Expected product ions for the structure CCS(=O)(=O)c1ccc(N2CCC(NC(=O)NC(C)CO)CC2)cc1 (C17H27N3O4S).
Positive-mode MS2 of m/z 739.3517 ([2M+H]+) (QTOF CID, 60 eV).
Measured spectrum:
<mz_array>76.0764 252.1063 295.1107</mz_array>
<intensity_array>21 62 100</intensity_array>
<label>"C3H10NO+" "C13H18NO2S+" "C14H19N2O3S+"</label>
